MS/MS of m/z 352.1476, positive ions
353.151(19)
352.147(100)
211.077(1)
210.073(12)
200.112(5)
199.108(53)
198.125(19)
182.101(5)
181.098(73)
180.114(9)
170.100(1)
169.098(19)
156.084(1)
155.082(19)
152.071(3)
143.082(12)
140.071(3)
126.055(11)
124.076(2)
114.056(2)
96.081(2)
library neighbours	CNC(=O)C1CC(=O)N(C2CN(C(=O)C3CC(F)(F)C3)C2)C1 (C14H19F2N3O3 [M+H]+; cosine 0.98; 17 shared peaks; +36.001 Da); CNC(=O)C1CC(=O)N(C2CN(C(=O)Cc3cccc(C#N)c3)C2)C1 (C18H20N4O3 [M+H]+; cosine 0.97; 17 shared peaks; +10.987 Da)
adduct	[M+H]+
neutral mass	351.1394
formula	C17H19F2N3O3
name	1-{1-[2-(2,5-difluorophenyl)acetyl]azetidin-3-yl}-N-methyl-5-oxopyrrolidine-3-carboxamide
smiles	CNC(=O)C1CC(=O)N(C2CN(C(=O)Cc3cc(F)ccc3F)C2)C1
instrument	Bruker timsTOF Pro 2
collision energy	20 eV
ccs	177.3
